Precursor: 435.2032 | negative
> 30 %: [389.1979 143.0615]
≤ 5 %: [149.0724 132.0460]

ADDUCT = [M+HCOO]-
FORMULA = C23H26N4O2
FRAGMENTS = 389.1979 C23H25N4O2-; 149.0724 C8H9N2O-; 143.0615 C9H7N2-
NEUTRAL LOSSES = CH2O2 (formic acid from the adduct) to 389.1979
NAME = rac-N-[(1R,2R)-2-hydroxy-4-[(2-phenyl-1H-imidazol-1-yl)methyl]cyclopentyl]-3-(pyridin-2-yl)propanamide
SMILES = O=C(CCc1ccccn1)NC1CC(Cn2ccnc2-c2ccccc2)CC1O
INSTRUMENT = Bruker timsTOF Pro 2
COLLISION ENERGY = 20/40/60 eV combined
CCS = 207.8
